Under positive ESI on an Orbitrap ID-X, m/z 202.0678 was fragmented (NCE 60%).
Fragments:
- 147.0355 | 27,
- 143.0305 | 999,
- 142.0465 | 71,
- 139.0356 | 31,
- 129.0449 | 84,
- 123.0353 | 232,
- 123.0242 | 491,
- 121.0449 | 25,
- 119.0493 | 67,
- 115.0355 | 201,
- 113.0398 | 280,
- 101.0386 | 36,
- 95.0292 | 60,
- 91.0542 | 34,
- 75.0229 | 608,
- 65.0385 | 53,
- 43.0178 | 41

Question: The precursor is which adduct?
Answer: [M+H]+
Question: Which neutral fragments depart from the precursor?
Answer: C2H4O2 (acetic acid) to 142.0465
Question: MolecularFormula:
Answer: C9H9F2NO2
Question: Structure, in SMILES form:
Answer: NC(CC(=O)O)c1c(F)cccc1F
Question: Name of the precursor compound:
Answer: (3R)-3-amino-3-(2,6-difluorophenyl)propanoic acid
